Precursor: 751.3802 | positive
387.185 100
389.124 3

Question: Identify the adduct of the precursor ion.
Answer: [2M+Na]+
Question: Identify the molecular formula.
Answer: C20H26F2N2O2
Question: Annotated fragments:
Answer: 387.185 C20H26F2N2NaO2+
Question: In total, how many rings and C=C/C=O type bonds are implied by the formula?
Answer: 8
Question: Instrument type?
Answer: Bruker timsTOF Pro 2
Question: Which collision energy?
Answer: 60 eV
Question: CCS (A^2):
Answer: 253.9
